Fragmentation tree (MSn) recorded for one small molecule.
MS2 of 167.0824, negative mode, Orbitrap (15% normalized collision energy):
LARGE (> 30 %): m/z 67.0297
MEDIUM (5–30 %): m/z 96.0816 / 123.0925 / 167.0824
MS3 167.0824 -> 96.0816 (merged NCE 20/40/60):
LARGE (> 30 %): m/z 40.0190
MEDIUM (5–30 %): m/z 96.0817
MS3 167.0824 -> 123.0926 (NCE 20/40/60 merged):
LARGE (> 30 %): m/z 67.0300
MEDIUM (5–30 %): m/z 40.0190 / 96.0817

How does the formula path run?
C8H11N2O2- -(CO2)-> C7H11N2-
- Precursor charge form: [M-H]-
- Write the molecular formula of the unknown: C8H12N2O2
- Can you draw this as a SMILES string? CCC(C)n1nccc1C(=O)O
